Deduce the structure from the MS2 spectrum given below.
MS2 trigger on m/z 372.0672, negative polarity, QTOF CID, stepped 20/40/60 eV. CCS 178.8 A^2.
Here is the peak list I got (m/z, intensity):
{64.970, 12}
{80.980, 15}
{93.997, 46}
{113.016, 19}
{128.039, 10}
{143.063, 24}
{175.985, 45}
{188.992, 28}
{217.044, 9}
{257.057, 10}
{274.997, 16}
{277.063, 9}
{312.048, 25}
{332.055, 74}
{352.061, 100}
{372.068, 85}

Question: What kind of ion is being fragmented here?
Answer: [M-H]-
Question: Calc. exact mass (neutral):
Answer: 373.0742
Question: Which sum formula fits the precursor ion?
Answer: C12H17F3N3O3S2-
Question: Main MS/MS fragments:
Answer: 352.061 C12H16F2N3O3S2-; 332.055 C12H15FN3O3S2-; 312.048 C12H14N3O3S2-; 175.985 C5H6NO2S2-; 93.997 CH4NO2S-
Question: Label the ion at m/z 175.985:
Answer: C5H6NO2S2-
Question: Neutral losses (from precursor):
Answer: FH (hydrogen fluoride) to 352.061
Question: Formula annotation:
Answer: C12H18F3N3O3S2
Question: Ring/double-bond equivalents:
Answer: 4
Question: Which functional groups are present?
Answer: amide, tertiary amine, sulfonamide, thiophene, trifluoromethyl
Question: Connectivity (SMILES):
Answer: CNS(=O)(=O)c1ccc(CNC(=O)C(C)N(C)CC(F)(F)F)s1
